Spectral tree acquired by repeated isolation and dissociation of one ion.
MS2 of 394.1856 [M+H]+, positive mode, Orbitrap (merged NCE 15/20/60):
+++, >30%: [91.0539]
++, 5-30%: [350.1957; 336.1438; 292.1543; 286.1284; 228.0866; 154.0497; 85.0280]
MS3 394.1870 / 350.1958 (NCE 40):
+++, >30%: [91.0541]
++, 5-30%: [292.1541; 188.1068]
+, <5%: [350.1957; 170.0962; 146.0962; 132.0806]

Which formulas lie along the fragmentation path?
C20H28NO7+, minus CO2 gives C19H28NO5+
1. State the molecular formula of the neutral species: C20H27NO7
2. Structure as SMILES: CCOC(=O)COC1CC(NC(=O)OCc2ccccc2)C2OC(C)(C)OC12
